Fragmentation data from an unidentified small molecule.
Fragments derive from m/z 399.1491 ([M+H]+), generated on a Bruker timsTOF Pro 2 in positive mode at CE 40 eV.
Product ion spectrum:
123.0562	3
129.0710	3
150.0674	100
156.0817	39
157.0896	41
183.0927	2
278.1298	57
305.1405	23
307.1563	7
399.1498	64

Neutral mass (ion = [M+H]+): 399.1491 - 1.0073 = 398.1418 Da.
For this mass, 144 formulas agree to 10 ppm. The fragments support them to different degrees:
C13H22N10OS2 -0.3 ppm, 100%
C18H16F2N8O +0.8 ppm, 100%
C20H22N4O3S +1.4 ppm, 100%
C12H18N10O6 +1.9 ppm, 100%
The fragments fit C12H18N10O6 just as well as C20H22N4O3S, but the true formula is C20H22N4O3S (+1.4 ppm, RDBE 12).
Consistent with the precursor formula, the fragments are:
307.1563 C18H19N4O+, loss of C2H4O2S
305.1405 C18H17N4O+, loss of C2H6O2S
278.1298 C17H16N3O+, loss of C3H7NO2S
157.0896 C11H11N+, loss of C9H12N3O3S
156.0817 C11H10N+, loss of C9H13N3O3S
150.0674 C7H8N3O+, loss of C13H15NO2S
Fragment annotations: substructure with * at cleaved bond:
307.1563 *N1CCc2c(ncn(Cc3cc(C)nc4ccccc34)c2=O)C1
305.1405 *N1CCc2c(ncn(Cc3cc(C)nc4ccccc34)c2=O)C1
157.0896 *Cc1cc(C)nc2ccccc12
156.0817 *Cc1cc(C)nc2ccccc12
Name: 7-(ethanesulfonyl)-3-[(2-methylquinolin-4-yl)methyl]-3H,4H,5H,6H,7H,8H-pyrido[3,4-d]pyrimidin-4-one; Formula: C20H22N4O3S; SMILES: CCS(=O)(=O)N1CCc2c(ncn(Cc3cc(C)nc4ccccc34)c2=O)C1
